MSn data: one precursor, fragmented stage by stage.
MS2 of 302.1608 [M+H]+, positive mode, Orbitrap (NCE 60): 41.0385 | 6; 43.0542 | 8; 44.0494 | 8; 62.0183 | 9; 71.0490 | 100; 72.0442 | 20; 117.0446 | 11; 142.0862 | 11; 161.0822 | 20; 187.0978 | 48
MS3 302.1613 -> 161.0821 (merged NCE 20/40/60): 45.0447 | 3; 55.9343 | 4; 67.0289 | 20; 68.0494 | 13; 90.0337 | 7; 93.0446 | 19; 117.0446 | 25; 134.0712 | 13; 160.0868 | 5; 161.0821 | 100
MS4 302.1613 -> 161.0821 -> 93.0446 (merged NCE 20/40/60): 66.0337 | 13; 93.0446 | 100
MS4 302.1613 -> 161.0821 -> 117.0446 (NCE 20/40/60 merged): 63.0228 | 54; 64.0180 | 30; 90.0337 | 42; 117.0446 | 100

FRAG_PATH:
C15H20N5O2+ -(C7H11NO2)-> C8H9N4+ -(C3H4N2)-> C5H5N2+
C15H20N5O2+ -(C7H11NO2)-> C8H9N4+ -(CH4N2)-> C7H5N2+
1. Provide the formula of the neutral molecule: C15H19N5O2
2. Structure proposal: O=C(NCCNc1cc(-n2cccc2)ncn1)C1CCCO1
